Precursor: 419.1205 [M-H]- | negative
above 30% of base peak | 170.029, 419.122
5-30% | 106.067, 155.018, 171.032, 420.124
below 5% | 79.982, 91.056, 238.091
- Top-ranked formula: C21H25ClN2O3S
- For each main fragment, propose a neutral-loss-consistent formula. 238.091 C12H16NO2S-, 170.029 C7H8NO2S-, 155.018 C7H7O2S-, 106.067 C7H8N-
- In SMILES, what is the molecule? Cc1ccc(S(=O)(=O)N2CCC(C(=O)NC(C)c3ccc(Cl)cc3)CC2)cc1
- MS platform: Bruker timsTOF Pro 2
- Energy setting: 20/40/60 eV combined
- Collision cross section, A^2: 194.3
